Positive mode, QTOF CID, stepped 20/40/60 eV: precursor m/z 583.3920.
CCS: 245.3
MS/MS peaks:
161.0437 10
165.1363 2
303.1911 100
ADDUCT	[2M+Na]+
NEUTRAL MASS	280.2012
PRECURSOR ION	C26H48N12NaO2+
FRAGMENTS	303.1911 C13H24N6NaO+; 161.0437 C5H6N4NaO+
FORMULA	C13H24N6O
RDBE	5
GROUPS	tertiary amine, urea, piperazine
SMILES	CC(C)C1CN(C)CCN1C(=O)NCc1ncn(C)n1
